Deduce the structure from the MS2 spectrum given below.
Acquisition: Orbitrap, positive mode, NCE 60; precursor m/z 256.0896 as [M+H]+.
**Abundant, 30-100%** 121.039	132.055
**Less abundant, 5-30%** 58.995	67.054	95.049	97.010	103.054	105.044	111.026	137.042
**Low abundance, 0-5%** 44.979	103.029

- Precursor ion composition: C14H14N3S+
- Base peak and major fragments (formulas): 137.042 C8H9S+; 132.055 C7H6N3+; 111.026 C6H7S+; 105.044 C6H5N2+; 103.029 C6H3N2+; 97.010 C5H5S+
- Neutral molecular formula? C14H13N3S
- What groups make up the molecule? aniline nitrogen, nitrile, pyridine, thiophene
- Inferred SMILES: c1(N2CCc3sccc3C2C)ccc(C#N)cn1
